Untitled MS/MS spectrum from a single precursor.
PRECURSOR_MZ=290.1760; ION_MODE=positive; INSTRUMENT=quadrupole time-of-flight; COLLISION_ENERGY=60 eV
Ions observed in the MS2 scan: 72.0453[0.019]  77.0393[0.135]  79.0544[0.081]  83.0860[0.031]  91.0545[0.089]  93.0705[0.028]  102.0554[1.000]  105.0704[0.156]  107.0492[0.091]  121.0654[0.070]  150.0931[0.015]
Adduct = [M+H]+
Formula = C17H23NO3
Smiles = O1CCN(C(=O)COC2CCCCC2)Cc2ccccc21
